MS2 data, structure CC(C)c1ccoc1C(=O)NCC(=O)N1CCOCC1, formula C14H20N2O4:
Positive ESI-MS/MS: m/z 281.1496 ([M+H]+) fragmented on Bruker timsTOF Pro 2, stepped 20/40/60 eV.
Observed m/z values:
>30% at m/z 88.0761 [C4H10NO+]; 137.0601 [C8H9O2+]; 166.0867 [C9H12NO2+].
5-30% at m/z 77.0391 [C6H5+]; 79.0547 [C6H7+]; 81.0704 [C6H9+]; 91.0547 [C7H7+]; 109.0287 [C6H5O2+]; 109.0652 [C7H9O+]; 119.0497 [C8H7O+]; 194.0816 [C10H12NO3+].
<5% at m/z 81.0340 [C5H5O+].
